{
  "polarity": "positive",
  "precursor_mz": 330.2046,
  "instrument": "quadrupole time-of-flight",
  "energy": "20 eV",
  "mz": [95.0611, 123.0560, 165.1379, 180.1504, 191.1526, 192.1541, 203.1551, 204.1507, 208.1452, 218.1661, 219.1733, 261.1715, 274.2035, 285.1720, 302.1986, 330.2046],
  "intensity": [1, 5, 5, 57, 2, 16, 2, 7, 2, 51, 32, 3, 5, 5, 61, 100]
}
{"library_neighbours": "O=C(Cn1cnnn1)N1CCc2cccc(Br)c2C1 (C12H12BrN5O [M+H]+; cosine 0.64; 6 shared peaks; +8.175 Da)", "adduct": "[M+H]+", "formula": "C16H23N7O", "rdbe": "9", "name": "1-{1-[2,6-bis(propan-2-yl)pyrimidin-4-yl]azetidin-3-yl}-1H-1,2,3-triazole-4-carboxamide", "smiles": "CC(C)c1nc(C(C)C)cc(N2CC(n3cc(C(N)=O)nn3)C2)n1"}
